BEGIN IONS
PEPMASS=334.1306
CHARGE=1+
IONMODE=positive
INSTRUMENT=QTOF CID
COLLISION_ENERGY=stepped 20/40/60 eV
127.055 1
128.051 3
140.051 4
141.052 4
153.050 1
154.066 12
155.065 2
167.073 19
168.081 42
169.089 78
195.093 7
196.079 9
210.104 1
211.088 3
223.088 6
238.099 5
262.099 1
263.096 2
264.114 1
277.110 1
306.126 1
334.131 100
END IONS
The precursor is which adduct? [M+H]+
What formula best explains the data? C18H15N5O2
Which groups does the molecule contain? benzene ring, pyridine
Identify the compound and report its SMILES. Cc1nc(Cc2noc(-c3cc(C4CC4)nc4ccccc34)n2)no1
